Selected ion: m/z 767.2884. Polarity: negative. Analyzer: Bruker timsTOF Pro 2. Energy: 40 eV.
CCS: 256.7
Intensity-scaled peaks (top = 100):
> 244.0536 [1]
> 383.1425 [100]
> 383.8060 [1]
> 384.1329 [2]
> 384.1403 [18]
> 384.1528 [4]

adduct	[2M-H]-
formula	C17H20N8OS
precursor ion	C34H39N16O2S2-
smiles	Cc1cc2c(N3CCCC3C(=O)N3CCC(c4nn[nH]n4)C3)ncnc2s1
